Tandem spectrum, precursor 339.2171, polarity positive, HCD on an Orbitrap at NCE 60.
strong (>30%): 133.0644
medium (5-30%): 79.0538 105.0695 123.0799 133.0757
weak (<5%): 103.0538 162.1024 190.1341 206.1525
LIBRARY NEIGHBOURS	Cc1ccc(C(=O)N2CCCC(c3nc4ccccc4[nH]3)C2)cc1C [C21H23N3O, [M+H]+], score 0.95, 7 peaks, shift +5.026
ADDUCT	[M+H]+
FORMULA	C20H26N4O
FRAGMENTS	133.0757 C8H9N2+, 133.0644 C9H9O+, 105.0695 C8H9+
SMILES	CCc1ccc(C(=O)NCc2cc(C)nc(N3CCCCC3)n2)cc1
